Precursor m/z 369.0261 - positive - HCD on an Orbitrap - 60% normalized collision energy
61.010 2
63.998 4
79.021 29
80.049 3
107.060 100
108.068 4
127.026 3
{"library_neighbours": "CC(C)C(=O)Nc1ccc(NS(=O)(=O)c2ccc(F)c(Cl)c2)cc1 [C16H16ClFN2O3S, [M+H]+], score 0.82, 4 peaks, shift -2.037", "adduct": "[M+H]+", "formula": "C13H10Cl2N6O3", "precursor_ion": "C13H11Cl2N6O3+"}
